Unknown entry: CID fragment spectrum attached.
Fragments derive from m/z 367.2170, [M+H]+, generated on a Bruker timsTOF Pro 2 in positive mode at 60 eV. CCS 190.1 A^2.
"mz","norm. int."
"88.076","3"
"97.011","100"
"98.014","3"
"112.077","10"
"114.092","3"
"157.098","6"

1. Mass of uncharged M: 366.2089
2. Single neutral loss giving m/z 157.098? C11H18N2S
3. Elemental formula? C18H30N4O2S
4. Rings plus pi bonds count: 6
5. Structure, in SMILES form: CN1CCOC(CNC(=O)NCC2CCN(Cc3cccs3)CC2)C1
